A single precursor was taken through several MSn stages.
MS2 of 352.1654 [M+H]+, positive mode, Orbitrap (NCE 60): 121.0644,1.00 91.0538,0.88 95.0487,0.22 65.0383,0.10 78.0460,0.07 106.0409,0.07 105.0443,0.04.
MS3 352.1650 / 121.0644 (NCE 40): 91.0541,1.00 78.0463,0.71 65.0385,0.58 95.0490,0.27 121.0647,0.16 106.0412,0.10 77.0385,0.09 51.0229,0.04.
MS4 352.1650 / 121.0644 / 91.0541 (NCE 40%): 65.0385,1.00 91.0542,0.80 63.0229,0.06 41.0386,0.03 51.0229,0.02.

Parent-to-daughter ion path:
C20H22N3O3+, minus C12H13N3O2 gives C8H9O+, minus CH2O gives C7H7+
FORMULA	C20H21N3O3
SMILES	COc1cccc(CN(C)C(=O)c2cc(C3CC3)nc3onc(C)c23)c1
